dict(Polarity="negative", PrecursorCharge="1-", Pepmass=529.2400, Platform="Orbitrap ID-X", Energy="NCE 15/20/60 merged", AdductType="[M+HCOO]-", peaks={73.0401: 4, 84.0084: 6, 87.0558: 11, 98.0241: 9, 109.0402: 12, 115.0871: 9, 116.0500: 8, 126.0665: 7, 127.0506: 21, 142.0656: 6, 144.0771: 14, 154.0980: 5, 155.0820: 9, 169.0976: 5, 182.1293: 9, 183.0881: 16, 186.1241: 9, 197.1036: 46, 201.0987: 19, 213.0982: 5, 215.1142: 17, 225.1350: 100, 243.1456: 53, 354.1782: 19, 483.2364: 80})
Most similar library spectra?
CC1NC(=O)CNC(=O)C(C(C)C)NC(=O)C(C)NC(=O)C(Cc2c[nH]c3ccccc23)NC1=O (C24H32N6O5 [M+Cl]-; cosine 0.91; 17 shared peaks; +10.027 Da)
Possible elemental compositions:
C25H33FN6OS (-0.5 ppm), C20H37FN2O10 (-2.9 ppm), C24H32N6O5 (-3.3 ppm), C17H37F5N6S2 (-4.8 ppm); 96 CHNOPSFCl formulas within 5 ppm
Candidate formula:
C24H32N6O5
Which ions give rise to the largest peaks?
483.2364 C24H31N6O5-, 354.1782 C15H24N5O5-, 116.0500 C8H6N-
Class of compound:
Organic acids and derivatives / Carboxylic acids and derivatives
Report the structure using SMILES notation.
CC1NC(=O)C(Cc2c[nH]c3ccccc23)NC(=O)C(C)NC(=O)C(C(C)C)NC(=O)CNC1=O
Which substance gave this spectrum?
Segetalin b
Natural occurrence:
Gypsophila vaccaria
